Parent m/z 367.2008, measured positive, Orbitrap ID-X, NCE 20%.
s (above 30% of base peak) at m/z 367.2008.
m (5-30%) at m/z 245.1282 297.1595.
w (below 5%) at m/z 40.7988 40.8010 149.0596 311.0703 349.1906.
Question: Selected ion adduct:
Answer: [M+H]+
Question: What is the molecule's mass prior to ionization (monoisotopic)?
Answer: 366.1943
Question: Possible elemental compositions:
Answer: C14H30N4O5S (-0.5 ppm), C12H24F2N8O3 (-1.1 ppm), C20H28F2N2S (-1.6 ppm), C22H26N2O3 (-2.2 ppm), C14H28ClFN6O2 (-3.0 ppm); 26 CHNOPSFCl formulas within 5 ppm
Question: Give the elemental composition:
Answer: C22H26N2O3
Question: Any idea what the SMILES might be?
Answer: O=C(Nc1ccc2c(c1)N(C(=O)C(C)C)CCC2)c1ccc(OCC)cc1
